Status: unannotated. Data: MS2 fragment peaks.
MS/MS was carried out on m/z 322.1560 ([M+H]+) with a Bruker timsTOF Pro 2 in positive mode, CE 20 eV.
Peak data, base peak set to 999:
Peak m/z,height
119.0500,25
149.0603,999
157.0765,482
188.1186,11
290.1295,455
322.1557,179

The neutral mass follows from [M+H]+ as 322.1560 - 1.0073 = 321.1487 Da.
Formula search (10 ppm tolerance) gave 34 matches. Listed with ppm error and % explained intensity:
C16H20FN3O3 -0.5 ppm, 100%
C17H24NO3P -2.0 ppm, 100%
C19H19N3O2 +3.1 ppm, 100%
Equal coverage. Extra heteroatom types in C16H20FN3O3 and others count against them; C19H19N3O2 stands (+3.1 ppm, RDBE 12).
Major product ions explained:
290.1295 C18H16N3O+, loss of methanol (CH4O)
157.0765 C10H9N2+, loss of C9H11NO2
149.0603 C9H9O2+, loss of C10H11N3
Solution: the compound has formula C19H19N3O2 and SMILES c1(CNC(=O)c2ccccc2COC)ccccc1-n1cccn1.
